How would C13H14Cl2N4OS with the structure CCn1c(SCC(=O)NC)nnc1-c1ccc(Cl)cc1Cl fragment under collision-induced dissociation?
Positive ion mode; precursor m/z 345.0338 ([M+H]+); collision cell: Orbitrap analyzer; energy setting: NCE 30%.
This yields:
- abundant (>30%): 313.9913
- less abundant (5-30%): 345.0332 / 257.9650 / 226.9772 / 198.9822
- low abundance (<5%): 285.9602 / 170.9762
